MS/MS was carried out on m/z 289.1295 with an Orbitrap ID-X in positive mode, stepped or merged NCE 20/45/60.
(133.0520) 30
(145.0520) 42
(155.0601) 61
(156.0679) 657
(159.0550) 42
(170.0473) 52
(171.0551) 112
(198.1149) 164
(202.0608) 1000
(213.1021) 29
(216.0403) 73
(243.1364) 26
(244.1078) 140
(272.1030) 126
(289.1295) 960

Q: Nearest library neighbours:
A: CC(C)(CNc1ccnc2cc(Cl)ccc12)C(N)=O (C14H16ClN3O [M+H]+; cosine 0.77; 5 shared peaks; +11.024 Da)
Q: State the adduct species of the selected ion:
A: [M+H]+
Q: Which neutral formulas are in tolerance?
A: C14H16N4O3 (-0.1 ppm), C14H24O2S2 (+1.6 ppm), C8H22Cl2N6O (-3.4 ppm), C8H17N8O2P (+3.5 ppm), C9H16F4N4O2 (+4.5 ppm); 15 CHNOPSFCl formulas within 5 ppm
Q: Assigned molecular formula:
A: C14H16N4O3
Q: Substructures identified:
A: amide, nitro, benzene ring, pyridine
Q: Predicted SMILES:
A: CC(C)(CNc1ccnc2c([N+](=O)[O-])cccc12)C(N)=O
